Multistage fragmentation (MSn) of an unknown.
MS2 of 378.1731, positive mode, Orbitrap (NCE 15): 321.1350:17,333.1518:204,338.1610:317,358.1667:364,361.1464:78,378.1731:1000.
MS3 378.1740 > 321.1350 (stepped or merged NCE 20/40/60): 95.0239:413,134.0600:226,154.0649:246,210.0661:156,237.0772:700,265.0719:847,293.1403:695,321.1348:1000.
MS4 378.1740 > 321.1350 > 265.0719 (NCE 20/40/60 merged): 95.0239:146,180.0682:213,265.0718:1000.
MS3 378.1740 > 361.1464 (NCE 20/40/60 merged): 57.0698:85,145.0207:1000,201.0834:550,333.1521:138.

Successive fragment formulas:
C18H22F2N5O2+ -(F2H5N)-> C18H17N4O2+ -(C4H8)-> C14H9N4O2+
C18H22F2N5O2+ -(H3N)-> C18H19F2N4O2+
{"adduct": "[M+H]+", "formula": "C18H21F2N5O2", "smiles": "CC(C)Cn1ncc(C(=O)Nc2ccc3c(c2)CCN3C(N)=O)c1C(F)F"}
